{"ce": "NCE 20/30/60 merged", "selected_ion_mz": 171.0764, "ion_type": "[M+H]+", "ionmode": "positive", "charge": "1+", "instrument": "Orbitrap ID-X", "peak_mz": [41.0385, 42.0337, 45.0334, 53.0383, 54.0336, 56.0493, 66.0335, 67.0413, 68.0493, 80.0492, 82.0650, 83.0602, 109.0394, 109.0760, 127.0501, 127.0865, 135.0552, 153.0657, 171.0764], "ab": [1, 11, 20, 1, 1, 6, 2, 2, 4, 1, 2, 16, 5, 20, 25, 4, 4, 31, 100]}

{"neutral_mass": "170.0691", "formula": "C7H10N2O3", "smiles": "Cc1c(C(=O)O)cnn1CCO"}
